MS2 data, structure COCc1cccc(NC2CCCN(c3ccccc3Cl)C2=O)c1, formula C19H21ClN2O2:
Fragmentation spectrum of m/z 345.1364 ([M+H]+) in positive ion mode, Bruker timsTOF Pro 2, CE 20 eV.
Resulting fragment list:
major, over 30%: [313.111 [C18H18ClN2O+]]
moderate, 5 to 30%: [108.081 [C7H10N+]	178.042 [C10H9ClN+]	190.123 [C12H16NO+]	285.116 [C17H18ClN2+]]
minor, up to 5%: [158.097 [C11H12N+]	180.058 [C10H11ClN+]]
CCS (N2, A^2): 183.8
